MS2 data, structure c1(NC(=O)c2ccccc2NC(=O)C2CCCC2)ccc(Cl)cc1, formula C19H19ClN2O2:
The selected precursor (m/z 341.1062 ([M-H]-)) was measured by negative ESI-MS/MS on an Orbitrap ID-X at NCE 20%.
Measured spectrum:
126.0110   538 / 214.0867   48 / 245.0480   82 / 341.1056   1000
